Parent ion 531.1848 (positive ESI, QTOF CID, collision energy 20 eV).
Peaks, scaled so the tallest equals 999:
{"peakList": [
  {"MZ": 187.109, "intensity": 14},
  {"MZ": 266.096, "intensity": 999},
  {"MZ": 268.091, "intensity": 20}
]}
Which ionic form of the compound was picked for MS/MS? [2M+H]+
Formula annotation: C12H15N3O2S
Precursor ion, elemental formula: C24H31N6O4S2+
